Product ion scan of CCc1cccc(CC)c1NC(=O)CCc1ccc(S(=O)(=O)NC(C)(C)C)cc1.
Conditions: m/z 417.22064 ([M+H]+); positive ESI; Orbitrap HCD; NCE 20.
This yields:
High, over 30%:
361.15732 [C19H25N2O3S+]
Mid, 5 to 30%:
296.16422,344.13089 [C19H22NO3S+]
Low, up to 5%:
280.16922 [C19H22NO+]
